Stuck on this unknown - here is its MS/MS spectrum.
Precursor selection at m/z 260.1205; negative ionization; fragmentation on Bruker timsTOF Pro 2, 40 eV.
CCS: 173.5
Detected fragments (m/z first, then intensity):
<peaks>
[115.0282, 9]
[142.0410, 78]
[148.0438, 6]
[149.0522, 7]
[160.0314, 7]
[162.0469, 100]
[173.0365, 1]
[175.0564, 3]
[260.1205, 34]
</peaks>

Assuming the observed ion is [M-H]-, M is 260.1205 + 1.0073 = 261.1278 Da.
Accurate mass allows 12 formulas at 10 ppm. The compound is C14H16FN3O (+0.1 ppm, 8 rings plus double bonds).
Reading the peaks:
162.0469 C8H5FN3-, loss of C6H10O
160.0314 C8H3FN3-, loss of C6H12O
149.0522 C8H6FN2-, loss of C6H9NO
148.0438 C8H5FN2-, loss of C6H10NO
142.0410 C8H4N3-, loss of C6H11FO
Interpreted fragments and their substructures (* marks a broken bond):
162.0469 *Nc1ncnc2c(F)cccc12
160.0314 *Nc1ncnc2c(F)cccc12
149.0522 *c1ncnc2c(F)cccc12
148.0438 *c1ncnc2c(F)cccc12
The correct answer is 8-fluoro-N-[(oxan-4-yl)methyl]quinazolin-4-amine, C14H16FN3O, SMILES Fc1cccc2c(NCC3CCOCC3)ncnc12.
